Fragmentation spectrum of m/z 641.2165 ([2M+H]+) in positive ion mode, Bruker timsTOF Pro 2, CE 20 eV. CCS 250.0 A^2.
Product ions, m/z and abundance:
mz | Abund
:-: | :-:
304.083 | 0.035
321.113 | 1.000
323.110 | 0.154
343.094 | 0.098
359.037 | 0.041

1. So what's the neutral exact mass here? 320.1040
2. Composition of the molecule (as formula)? C15H17ClN4O2
3. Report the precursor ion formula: C30H35Cl2N8O4+
